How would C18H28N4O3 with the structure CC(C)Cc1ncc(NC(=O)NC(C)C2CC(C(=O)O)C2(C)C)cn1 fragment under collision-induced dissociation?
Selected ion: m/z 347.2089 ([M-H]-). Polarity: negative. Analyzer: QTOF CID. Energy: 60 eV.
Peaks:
abundant [> 30 %]:
107.049 150.104 170.119
low abundance [≤ 5 %]:
99.044
CCS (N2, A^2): 195.3
